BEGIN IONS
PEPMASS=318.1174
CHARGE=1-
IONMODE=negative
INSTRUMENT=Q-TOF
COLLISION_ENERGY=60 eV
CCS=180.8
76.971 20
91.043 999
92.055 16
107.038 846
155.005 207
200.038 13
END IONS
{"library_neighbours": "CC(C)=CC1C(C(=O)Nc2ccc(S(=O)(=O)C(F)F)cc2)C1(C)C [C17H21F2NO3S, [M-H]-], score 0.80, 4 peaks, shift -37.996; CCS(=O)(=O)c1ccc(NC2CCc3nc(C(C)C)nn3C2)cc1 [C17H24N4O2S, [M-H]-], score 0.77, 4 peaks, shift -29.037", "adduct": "[M-H]-", "candidate_formulas": "C17H21NO3S (+1.4 ppm), C12H22ClN5OS (+4.1 ppm), C14H23Cl2N3O (+9.0 ppm); 42 CHNOPSFCl formulas within 10 ppm", "formula": "C17H21NO3S", "fragments": "155.005 C6H5NO2S-; 91.043 C6H5N-", "smiles": "c1(NCc2c(C)cccc2C)ccc(S(=O)(=O)CCO)cc1"}
